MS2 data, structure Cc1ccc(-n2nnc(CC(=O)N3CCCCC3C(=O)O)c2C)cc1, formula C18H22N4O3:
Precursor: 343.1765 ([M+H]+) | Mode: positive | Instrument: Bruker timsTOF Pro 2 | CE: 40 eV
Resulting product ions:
84.082: 30 [C5H10N+] | 91.055: 3 [C7H7+] | 110.061: 4 [C6H8NO+] | 128.071: 25 [C6H10NO2+] | 130.087: 3 [C6H12NO2+] | 132.082: 9 | 142.066: 2 | 143.074: 9 | 145.089: 3 | 157.089: 4 | 158.097: 100 | 160.113: 3 | 186.093: 6 | 188.108: 2 | 214.098: 9 [C12H12N3O+].
CCS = 186.8
